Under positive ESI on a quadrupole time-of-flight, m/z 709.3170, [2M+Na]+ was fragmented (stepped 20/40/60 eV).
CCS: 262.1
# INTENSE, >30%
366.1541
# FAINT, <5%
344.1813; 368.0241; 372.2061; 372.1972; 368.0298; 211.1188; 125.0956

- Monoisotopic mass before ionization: 343.1644
- MS2 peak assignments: 366.1541 C17H21N5NaO3+
- what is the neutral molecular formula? C17H21N5O3
- How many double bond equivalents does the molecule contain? 10
- What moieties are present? amide; lactam; pyridine; pyrazole
- Predicted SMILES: CCOc1ncccc1C(=O)NC1CCC(=O)NC1c1ccnn1C
